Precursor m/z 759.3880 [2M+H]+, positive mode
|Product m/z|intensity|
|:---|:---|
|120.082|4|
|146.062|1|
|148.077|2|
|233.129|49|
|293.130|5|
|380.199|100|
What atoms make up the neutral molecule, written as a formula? C22H25N3O3. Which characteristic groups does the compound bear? amide; aniline nitrogen; benzene ring; morpholine. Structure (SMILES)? Cc1c(NCC(=O)N2CCc3ccccc32)cccc1C(=O)N1CCOCC1. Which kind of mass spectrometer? Bruker timsTOF Pro 2. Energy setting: 20/40/60 eV combined. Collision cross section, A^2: 277.0.
